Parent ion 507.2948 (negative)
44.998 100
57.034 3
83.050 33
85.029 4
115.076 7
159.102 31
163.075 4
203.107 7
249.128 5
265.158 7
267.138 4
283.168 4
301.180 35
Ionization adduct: [M+HCOO]-. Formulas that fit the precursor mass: C26H37F3N4 (-0.9 ppm), C27H42O6 (-3.3 ppm), C23H38F4N4O (-3.4 ppm); 34 CHNOPSFCl formulas within 5 ppm. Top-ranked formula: C27H42O6. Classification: Steroids and steroid derivatives. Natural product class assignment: Terpenoids; Steroids; Ecdysteroids. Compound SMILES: C1(O)CC2C(=O)CC3=C(CCC4(C)C3=CCC4C(C)(O)C(O)CCC(C)(C)O)C2(C)CC1O. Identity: Podecdysone B. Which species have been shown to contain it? Niedenzuella multiglandulosa. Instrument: Orbitrap ID-X. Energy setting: 60% (normalized).
